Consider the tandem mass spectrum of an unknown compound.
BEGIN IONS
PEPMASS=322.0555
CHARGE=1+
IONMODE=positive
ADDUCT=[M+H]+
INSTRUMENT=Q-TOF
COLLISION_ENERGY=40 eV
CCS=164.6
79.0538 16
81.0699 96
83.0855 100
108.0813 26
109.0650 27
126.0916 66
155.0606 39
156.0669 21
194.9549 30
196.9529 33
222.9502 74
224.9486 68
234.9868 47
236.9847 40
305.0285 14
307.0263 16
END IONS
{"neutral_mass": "321.0477", "precursor_ion": "C14H17BrN3O+", "fragments": "234.9868 C10H8BrN2+, 194.9549 C7H4BrN2+, 155.0606 C10H7N2+, 126.0916 C7H12NO+, 109.0650 C7H9O+, 108.0813 C7H10N+, 83.0855 C6H11+, 81.0699 C6H9+", "formula": "C14H16BrN3O", "rdbe": "8", "groups": "amide; aniline nitrogen; nitrile; benzene ring; aryl bromide", "smiles": "N#Cc1cc(Br)ccc1NC1CCCC(C(N)=O)C1"}
